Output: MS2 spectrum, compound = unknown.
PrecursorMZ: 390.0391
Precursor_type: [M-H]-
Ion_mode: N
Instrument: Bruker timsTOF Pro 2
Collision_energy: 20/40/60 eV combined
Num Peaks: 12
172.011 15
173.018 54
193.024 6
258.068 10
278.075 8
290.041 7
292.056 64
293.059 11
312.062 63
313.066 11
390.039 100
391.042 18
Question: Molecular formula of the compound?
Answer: C17H14FN3O3S2
Question: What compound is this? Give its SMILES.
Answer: c1ccc(NS(C)(=O)=O)c(C(=O)Nc2nc(-c3ccccc3F)cs2)c1
